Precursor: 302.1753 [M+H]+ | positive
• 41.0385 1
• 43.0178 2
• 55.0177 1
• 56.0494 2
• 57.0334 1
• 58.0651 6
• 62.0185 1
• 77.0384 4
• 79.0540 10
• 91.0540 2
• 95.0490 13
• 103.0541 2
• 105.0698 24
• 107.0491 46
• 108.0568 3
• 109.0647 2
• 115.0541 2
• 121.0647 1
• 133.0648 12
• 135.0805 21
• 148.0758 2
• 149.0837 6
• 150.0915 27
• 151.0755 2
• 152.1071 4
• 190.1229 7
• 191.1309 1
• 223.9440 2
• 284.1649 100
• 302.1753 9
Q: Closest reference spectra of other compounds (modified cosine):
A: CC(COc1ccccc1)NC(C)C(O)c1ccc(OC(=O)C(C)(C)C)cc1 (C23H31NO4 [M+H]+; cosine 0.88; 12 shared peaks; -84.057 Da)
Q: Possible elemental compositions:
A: C10H25ClFN5O2 (-0.2 ppm), C18H23NO3 (+0.8 ppm), C13H26F3NOS (-2.3 ppm), C12H24N5O2P (+4.2 ppm); 10 CHNOPSFCl formulas within 5 ppm
Q: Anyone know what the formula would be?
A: C18H23NO3
Q: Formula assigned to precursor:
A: C18H24NO3+
Q: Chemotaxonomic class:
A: Phenylpropanes
Q: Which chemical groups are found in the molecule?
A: phenol; alcohol; secondary amine; benzene ring
Q: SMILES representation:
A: CC(COc1ccccc1)NC(C)C(O)c1ccc(O)cc1
Q: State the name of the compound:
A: isoxsuprine
Q: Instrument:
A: Orbitrap ID-X
Q: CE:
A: NCE 20/30/60 merged
